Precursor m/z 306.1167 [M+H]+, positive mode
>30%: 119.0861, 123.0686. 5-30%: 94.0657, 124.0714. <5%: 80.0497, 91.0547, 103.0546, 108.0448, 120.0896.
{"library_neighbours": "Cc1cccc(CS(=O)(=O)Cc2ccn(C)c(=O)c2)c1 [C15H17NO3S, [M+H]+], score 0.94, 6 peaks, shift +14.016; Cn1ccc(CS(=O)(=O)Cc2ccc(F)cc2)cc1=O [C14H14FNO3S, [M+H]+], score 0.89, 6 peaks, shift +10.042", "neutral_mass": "305.1086", "formula": "C16H19NO3S", "smiles": "Cc1ccc(C)c(CS(=O)(=O)Cc2ccn(C)c(=O)c2)c1", "instrument": "Bruker timsTOF Pro 2", "collision_energy": "40 eV", "ccs": "171.8"}
